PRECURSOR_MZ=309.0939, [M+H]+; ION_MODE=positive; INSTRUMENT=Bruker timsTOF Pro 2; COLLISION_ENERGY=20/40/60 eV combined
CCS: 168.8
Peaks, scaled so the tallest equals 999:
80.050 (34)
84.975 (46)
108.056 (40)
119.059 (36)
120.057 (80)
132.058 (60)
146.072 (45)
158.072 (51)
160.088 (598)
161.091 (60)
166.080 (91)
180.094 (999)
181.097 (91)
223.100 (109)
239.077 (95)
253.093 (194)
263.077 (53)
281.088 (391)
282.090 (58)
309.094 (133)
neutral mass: 308.0856
precursor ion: C12H14FN6OS+
fragments: 223.100 C10H12FN4O+, 180.094 C9H11FN3+, 119.059 C7H7N2+, 80.050 C5H6N+
formula: C12H13FN6OS
rdbe: 9
groups: amide; aniline nitrogen; pyrrolidine
smiles: O=C(NCC1CC(F)CN1c1cccnn1)c1cnns1
